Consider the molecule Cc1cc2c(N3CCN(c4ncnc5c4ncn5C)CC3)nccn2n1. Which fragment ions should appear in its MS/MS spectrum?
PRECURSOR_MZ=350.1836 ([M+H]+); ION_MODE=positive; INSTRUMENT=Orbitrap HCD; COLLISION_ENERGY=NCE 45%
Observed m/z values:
202.109, 9 C10H12N5+
201.113, 16 C11H13N4+
176.093, 62 C8H10N5+
175.098, 100 C9H11N4+
